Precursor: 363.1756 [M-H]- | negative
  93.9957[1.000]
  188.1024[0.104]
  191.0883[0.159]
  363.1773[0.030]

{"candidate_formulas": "C19H28N2O3S (+2.2 ppm), C24H25FO2 (-2.7 ppm), C15H28N2O8 (-4.6 ppm), C20H29O4P (+6.9 ppm); 57 CHNOPSFCl formulas within 10 ppm", "formula": "C19H28N2O3S", "fragments": "93.9957 CH4NO2S-", "rdbe": "7", "groups": "amide, sulfonamide, benzene ring, piperidine", "smiles": "CC1(C(=O)N2CCC(CNS(C)(=O)=O)CC2)CCc2ccccc2C1", "instrument": "Bruker timsTOF Pro 2", "collision_energy": "40 eV", "ccs": "216.0"}
